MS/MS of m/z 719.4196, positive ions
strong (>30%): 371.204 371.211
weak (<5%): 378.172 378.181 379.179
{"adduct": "[2M+Na]+", "formula": "C18H28N4O3", "instrument": "Bruker timsTOF Pro 2", "collision_energy": "20 eV", "ccs": "272.6"}
